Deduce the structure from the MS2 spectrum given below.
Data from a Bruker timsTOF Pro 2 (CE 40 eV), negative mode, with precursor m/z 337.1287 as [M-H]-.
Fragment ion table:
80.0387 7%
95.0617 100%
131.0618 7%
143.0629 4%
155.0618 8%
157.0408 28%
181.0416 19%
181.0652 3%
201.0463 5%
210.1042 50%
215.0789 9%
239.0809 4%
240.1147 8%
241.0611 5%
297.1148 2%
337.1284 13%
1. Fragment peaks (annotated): 210.1042 C13H12N3-, 157.0408 C9H5N2O-, 95.0617 C5H7N2-
2. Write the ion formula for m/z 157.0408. C9H5N2O-
3. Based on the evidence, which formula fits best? C16H17F3N4O
4. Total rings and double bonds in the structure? 9
5. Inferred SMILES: CCc1cc(C(=O)Nc2cccc3c2CN(CC(F)(F)F)C3)[nH]n1
6. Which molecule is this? 3-ethyl-N-[2-(2,2,2-trifluoroethyl)-2,3-dihydro-1H-isoindol-4-yl]-1H-pyrazole-5-carboxamide
